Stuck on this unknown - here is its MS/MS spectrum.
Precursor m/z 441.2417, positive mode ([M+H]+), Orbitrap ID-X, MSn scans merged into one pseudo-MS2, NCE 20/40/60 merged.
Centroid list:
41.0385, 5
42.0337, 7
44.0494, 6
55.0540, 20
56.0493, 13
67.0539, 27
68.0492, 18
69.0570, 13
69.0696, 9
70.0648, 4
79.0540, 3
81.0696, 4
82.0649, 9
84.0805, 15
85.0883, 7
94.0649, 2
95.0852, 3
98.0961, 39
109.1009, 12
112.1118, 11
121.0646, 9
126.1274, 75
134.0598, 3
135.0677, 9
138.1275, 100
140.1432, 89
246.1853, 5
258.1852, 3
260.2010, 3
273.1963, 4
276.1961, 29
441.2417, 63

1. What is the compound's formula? C22H36N2O5S
2. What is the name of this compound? tirofiban
3. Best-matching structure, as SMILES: CCCCS(=O)(=O)NC(Cc1ccc(OCCCCC2CCNCC2)cc1)C(=O)O
